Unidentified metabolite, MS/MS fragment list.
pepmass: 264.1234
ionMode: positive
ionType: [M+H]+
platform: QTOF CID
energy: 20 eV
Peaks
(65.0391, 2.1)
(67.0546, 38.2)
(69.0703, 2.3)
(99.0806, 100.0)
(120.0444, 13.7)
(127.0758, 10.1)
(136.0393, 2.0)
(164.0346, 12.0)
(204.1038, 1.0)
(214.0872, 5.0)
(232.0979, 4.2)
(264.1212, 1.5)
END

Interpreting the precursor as [M+H]+ gives M = 264.1234 - 1.0073, i.e. 263.1161 Da.
Formula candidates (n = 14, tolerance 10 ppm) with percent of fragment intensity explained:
C7H17N7O2S -1.2 ppm, 85%
C14H17NO4 +1.4 ppm, 97%
C9H18ClN5O2 +4.6 ppm, 88%
C7H14FN7O3 +7.3 ppm, 86%
Fragment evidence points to C14H17NO4; deviation +1.4 ppm, 7 rings plus double bonds.
What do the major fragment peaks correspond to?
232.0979 C13H14NO3+, loss of methanol (CH4O)
214.0872 C13H12NO2+, loss of CH6O2
164.0346 C8H6NO3+, loss of C6H12O
127.0758 C7H11O2+, loss of C7H7NO2
120.0444 C7H6NO+, loss of C7H12O3
99.0806 C6H11O+, loss of C8H7NO3
67.0546 C5H7+, loss of C9H11NO4
What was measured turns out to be COCC1(C(=O)Nc2cccc(C(=O)O)c2)CCC1, i.e. C14H17NO4.
